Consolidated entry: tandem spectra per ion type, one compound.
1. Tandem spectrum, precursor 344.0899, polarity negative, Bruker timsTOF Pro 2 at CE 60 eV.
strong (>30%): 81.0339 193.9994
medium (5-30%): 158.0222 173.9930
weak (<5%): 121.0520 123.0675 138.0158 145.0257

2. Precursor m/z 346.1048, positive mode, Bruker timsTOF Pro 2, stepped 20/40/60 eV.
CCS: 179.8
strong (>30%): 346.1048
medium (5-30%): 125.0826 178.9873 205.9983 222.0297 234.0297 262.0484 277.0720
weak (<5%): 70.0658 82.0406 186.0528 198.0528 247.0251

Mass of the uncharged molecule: 345.0972 from 344.0899 as [M-H]-, 345.0975 from 346.1048 as [M+H]+.
1. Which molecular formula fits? C14H15ClF3N5
2. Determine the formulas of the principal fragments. from the [M-H]- precursor, 193.9994 C7H4ClF3N-, 173.9930 C7H3ClF2N-, 158.0222 C7H3F3N-, 123.0675 C5H7N4-, 81.0339 C3H3N3-
3. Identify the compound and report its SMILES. FC(F)(F)c1ccc(N2CCN(Cc3nc[nH]n3)CC2)c(Cl)c1
4. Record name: 1-[2-chloro-4-(trifluoromethyl)phenyl]-4-[(1H-1,2,4-triazol-3-yl)methyl]piperazine
